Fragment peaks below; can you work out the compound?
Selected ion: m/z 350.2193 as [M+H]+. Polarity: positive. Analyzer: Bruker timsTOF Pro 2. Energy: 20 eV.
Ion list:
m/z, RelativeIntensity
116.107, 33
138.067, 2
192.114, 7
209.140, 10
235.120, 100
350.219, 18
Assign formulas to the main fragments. 235.120 C11H15N4O2+, 209.140 C10H17N4O+, 192.114 C10H14N3O+, 116.107 C6H14NO+. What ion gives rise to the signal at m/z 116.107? C6H14NO+. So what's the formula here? C17H27N5O3. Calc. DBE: 7. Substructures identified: urea, piperidine. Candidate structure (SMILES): Cn1ccnc(N2CCC(NC(=O)NCCC3CCCO3)CC2)c1=O.
